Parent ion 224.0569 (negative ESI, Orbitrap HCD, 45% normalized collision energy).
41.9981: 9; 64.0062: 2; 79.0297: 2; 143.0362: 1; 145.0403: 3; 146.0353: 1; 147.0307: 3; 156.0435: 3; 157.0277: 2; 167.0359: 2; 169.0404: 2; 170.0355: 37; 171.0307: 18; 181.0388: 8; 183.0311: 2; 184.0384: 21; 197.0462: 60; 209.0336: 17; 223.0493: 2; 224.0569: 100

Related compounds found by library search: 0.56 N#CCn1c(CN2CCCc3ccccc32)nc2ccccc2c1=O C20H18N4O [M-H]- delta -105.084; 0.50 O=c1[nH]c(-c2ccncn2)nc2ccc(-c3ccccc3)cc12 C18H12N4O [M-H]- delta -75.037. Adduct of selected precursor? [M-H]-. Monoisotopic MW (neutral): 225.0651. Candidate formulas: C11H15NS2 (-1.8 ppm), C10H11NO5 (+2.0 ppm), C8H13F2NO2S (+3.0 ppm), C7H12FNO6 (-3.1 ppm), C11H7N5O (-3.9 ppm); 6 CHNOPSFCl formulas within 5 ppm. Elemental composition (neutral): C11H7N5O. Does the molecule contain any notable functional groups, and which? nitrile; pyridine; pyrazole; pyrimidine. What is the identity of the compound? KDM4D-IN-1. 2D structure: Cc1nn2c([nH]c(=O)c3cccnc32)c1C#N.
